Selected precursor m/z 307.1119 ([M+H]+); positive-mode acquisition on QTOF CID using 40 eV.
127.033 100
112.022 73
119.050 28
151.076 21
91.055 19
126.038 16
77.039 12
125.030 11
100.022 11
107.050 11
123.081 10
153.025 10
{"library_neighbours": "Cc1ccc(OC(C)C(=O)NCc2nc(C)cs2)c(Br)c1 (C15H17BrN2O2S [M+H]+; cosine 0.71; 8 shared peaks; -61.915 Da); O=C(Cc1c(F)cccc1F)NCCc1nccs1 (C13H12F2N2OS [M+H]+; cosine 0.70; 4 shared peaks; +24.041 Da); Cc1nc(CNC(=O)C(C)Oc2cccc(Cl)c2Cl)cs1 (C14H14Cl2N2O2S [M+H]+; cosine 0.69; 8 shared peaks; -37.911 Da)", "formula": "C15H18N2O3S", "fragments": "151.076 C9H11O2+; 127.033 C5H7N2S+; 119.050 C8H7O+; 112.022 C5H6NS+; 91.055 C7H7+", "diagnostic_ions": "77.039 = phenyl", "rdbe": "8", "groups": "amide; methoxy; benzene ring; thiazole", "smiles": "C(=O)(NCc1nc(C)cs1)C(C)Oc1ccc(OC)cc1", "name": "2-(4-methoxyphenoxy)-N-[(4-methyl-1,3-thiazol-2-yl)methyl]propanamide"}
